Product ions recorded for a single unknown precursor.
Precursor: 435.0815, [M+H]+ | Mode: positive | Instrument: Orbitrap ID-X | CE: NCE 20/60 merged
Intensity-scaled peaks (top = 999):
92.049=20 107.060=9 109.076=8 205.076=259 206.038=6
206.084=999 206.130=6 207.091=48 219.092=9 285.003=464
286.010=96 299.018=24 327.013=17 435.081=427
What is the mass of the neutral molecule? 434.0742. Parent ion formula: C22H20BrN4O+. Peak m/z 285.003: C14H10BrN2+. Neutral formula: C22H19BrN4O. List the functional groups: amide; benzene ring; pyridine; imidazole; aryl bromide. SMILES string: O=C(CCc1c(-c2ccc(Br)cc2)nc2ccccn12)NCc1cccnc1. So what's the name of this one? 3-[2-(4-BROMOPHENYL)IMIDAZO[1,2-A]PYRIDIN-3-YL]-N-[(PYRIDIN-3-YL)METHYL]PROPANAMIDE.
